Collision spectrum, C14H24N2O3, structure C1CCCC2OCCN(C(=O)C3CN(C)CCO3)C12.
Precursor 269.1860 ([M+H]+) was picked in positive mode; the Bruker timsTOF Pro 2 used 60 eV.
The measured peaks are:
dominant (above 30% of base peak): 70.0655 [C4H8N+] 72.0810 [C4H10N+] 100.0758 [C5H10NO+]. intermediate (5-30%): 81.0701 [C6H9+] 85.0525 [C4H7NO+]. minor (below 5%): 79.0542 [C6H7+].
